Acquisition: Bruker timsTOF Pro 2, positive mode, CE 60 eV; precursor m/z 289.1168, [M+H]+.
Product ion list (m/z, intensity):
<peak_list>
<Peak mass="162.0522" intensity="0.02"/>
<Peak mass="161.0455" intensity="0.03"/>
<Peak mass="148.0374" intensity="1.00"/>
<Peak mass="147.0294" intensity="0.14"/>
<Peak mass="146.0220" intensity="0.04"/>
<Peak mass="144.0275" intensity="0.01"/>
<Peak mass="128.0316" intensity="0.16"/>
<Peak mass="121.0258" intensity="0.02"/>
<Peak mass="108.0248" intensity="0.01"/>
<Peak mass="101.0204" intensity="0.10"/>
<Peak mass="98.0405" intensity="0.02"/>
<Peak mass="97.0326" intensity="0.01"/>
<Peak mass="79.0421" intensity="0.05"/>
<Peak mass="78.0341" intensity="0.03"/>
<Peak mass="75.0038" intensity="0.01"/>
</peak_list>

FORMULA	C13H15F3N2O2
SMILES	CC1(C)CN(C(=O)c2ccncc2C(F)(F)F)CCO1
NAME	2,2-dimethyl-4-[3-(trifluoromethyl)pyridine-4-carbonyl]morpholine
